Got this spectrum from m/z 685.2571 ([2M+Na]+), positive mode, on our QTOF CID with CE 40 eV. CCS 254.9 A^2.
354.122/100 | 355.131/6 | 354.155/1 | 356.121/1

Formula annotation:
C17H18FN3O3
